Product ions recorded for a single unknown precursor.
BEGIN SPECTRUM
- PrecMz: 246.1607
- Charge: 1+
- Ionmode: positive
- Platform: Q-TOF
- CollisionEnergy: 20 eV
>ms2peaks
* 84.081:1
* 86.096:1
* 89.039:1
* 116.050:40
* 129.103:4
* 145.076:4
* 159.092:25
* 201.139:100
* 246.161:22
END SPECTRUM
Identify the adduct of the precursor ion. [M+H]+. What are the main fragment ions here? 201.139 C13H17N2+; 159.092 C10H11N2+; 116.050 C8H6N+. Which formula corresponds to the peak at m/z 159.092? C10H11N2+. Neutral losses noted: CH3NO (formamide (or NH3 + CO)) to 201.139. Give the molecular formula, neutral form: C14H19N3O. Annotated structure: CCCCN(CC(N)=O)Cc1ccc(C#N)cc1.
